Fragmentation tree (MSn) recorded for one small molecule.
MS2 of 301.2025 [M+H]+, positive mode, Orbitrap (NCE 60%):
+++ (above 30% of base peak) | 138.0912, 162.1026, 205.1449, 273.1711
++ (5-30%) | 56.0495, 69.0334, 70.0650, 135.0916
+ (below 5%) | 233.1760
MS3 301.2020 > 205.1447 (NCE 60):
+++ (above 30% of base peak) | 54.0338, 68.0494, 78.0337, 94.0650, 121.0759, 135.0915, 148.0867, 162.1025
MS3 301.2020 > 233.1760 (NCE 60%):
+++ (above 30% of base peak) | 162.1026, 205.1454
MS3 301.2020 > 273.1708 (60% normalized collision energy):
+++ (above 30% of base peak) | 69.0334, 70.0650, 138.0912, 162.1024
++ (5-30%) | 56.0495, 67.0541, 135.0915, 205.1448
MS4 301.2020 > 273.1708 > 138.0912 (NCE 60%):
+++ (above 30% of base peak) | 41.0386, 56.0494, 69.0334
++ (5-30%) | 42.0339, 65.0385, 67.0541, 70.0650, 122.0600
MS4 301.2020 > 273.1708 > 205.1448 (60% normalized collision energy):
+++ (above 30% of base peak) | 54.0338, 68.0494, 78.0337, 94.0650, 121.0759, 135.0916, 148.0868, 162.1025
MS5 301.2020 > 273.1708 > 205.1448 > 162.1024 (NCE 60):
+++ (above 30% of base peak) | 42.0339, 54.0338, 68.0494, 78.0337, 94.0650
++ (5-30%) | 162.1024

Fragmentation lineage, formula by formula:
C17H25N4O+ -(C6H8O)-> C11H17N4+
C17H25N4O+ -(C4H4O)-> C13H21N4+
C17H25N4O+ -(C2H4)-> C15H21N4O+ -(C7H9N3)-> C8H12NO+
C17H25N4O+ -(C2H4)-> C15H21N4O+ -(C4H4O)-> C11H17N4+ -(C2H5N)-> C9H12N3+
Question: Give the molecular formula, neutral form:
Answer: C17H24N4O
Question: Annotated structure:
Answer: Cc1nc(C2CCC2)cc(N2CCN(C(=O)C3CC3)CC2)n1
